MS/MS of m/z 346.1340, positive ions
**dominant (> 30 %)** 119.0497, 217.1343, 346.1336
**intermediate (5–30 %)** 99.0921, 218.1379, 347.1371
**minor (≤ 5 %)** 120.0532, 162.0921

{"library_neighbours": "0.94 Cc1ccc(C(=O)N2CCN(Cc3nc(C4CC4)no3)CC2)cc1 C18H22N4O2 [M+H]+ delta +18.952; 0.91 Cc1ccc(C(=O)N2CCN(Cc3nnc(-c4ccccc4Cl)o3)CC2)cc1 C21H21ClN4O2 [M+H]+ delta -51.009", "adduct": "[M+H]+", "neutral_mass": "345.1259", "formula": "C16H19N5O2S", "fragments": "217.1343 C13H17N2O+; 119.0497 C8H7O+; 99.0921 C5H11N2+", "rdbe": "10", "smiles": "Cc1ccc(C(=O)N2CCN(CC(=O)Nc3nncs3)CC2)cc1", "instrument": "Bruker timsTOF Pro 2", "collision_energy": "20 eV", "ccs": "184.9"}
